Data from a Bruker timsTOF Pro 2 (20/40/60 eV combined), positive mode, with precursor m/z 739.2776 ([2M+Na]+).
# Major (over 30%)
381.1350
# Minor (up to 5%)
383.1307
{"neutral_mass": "358.1448", "formula": "C20H23ClN2O2", "precursor_ion": "C40H46Cl2N4NaO4+", "rdbe": "10"}
